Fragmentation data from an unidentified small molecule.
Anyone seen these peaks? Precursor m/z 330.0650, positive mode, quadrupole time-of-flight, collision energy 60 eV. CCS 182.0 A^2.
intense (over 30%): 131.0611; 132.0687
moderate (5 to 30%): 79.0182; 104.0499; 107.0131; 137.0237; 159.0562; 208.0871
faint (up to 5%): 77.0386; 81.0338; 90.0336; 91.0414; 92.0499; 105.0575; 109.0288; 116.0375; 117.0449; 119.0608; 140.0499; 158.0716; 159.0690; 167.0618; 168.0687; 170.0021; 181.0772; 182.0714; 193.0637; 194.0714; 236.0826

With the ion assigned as [M+H]+, the free molecule has mass 330.0650 - 1.0073 = 329.0577.
Formula: C16H12ClN3O3, +3.1 ppm, RDBE 12 (one of 82 candidates at 10 ppm).
Explained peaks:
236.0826 C14H10N3O+, loss of C2H3ClO2
158.0716 C9H8N3+, loss of C7H5ClO3
132.0687 C8H8N2+, loss of C8H5ClNO3
131.0611 C8H7N2+, loss of C8H6ClNO3
116.0375 C7H4N2+, loss of C9H9ClNO3
107.0131 C6H3O2+, loss of C10H10ClN3O
92.0499 C6H6N+, loss of C10H7ClN2O3
Product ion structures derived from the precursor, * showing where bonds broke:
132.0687 *c1ccc2c(c1)ncn2C
131.0611 *c1ccc2c(c1)ncn2C
116.0375 *c1ccc2c(c1)ncn2*
The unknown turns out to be N-(6-chloro-1,3-dioxaindan-5-yl)-1-methyl-1H-1,3-benzodiazole-5-carboxamide; its formula is C16H12ClN3O3 and its SMILES is Cn1cnc2cc(C(=O)Nc3cc4c(cc3Cl)OCO4)ccc21.
